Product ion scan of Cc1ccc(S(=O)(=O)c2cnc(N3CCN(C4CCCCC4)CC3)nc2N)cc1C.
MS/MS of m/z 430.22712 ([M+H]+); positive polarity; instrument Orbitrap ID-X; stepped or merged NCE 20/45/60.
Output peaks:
small [up to 5%]: 70.06466 [C4H8N+] / 83.08500 [C6H11+] / 126.12716 [C8H16N+] / 135.06598 [C6H7N4+] / 152.06874
medium [5 to 30%]: 55.05391 [C4H7+] / 136.07393 [C6H8N4+] / 331.12240 [C16H19N4O2S+] / 333.13818 [C16H21N4O2S+] / 348.14902 [C16H22N5O2S+]
large [over 30%]: 305.10687 [C14H17N4O2S+] / 430.22719 [C22H32N5O2S+]
